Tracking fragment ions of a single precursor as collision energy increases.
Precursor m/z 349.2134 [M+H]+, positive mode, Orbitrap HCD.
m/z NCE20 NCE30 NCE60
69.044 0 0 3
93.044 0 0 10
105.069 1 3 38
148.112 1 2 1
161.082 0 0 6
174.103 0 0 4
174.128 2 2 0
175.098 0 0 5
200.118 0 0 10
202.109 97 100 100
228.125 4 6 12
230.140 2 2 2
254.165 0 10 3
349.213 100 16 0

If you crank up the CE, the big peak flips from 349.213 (C20H25N6+) to 202.109 (C10H12N5+).
- Assign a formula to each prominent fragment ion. 228.125 C12H14N5+, 202.109 C10H12N5+, 105.069 C8H9+, 93.044 C5H5N2+
- Top-ranked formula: C20H24N6
- Give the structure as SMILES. Cc1nc(N2CCN(CCc3ccccc3)CC2)cc(-n2cccn2)n1
